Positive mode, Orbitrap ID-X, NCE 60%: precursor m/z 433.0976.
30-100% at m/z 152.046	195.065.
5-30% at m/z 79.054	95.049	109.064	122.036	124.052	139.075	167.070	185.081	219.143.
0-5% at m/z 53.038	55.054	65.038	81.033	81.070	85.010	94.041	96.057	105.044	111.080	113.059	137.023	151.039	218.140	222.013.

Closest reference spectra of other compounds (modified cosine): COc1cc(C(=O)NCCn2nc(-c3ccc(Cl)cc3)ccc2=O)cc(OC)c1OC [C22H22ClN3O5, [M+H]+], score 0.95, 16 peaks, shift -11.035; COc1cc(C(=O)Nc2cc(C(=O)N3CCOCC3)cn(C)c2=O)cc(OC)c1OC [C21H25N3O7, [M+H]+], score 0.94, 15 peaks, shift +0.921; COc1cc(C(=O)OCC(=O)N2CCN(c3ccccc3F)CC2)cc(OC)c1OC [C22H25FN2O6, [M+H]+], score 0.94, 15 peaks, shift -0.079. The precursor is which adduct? [M+H]+. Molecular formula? C21H21ClN2O4S. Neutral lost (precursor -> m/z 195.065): C11H11ClN2S. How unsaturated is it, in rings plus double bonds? 12. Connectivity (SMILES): COc1cc(C(=O)NCCc2csc(-c3ccc(Cl)cc3)n2)cc(OC)c1OC.
